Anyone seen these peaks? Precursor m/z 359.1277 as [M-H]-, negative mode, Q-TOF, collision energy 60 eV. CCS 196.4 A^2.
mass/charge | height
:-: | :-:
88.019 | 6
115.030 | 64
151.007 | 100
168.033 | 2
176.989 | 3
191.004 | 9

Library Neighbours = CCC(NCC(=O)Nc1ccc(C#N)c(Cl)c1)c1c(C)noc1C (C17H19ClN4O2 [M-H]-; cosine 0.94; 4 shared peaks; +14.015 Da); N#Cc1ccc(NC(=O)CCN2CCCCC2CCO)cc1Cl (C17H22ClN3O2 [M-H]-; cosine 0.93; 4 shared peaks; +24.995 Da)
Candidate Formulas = C18H20F4O3 (+0.3 ppm), C17H21N4O3P (-0.4 ppm), C18H21ClN4O2 (-0.9 ppm), C10H23Cl2FN8O (-1.7 ppm), C13H23F3N2O4S (+5.3 ppm); 92 CHNOPSFCl formulas within 10 ppm
Formula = C18H21ClN4O2
Smiles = N#Cc1ccc(NC(=O)CCN2CC(=O)NC3CCCCC32)cc1Cl
